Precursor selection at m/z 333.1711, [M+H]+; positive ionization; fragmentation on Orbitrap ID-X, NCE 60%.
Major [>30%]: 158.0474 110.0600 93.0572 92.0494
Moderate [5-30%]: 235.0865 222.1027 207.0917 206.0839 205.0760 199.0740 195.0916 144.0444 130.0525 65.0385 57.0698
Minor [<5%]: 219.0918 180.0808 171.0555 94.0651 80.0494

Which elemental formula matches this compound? C20H20N4O. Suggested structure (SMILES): c12ccccc1n(Cc1ccccn1)c(-c1nnc(CCCC)o1)c2.
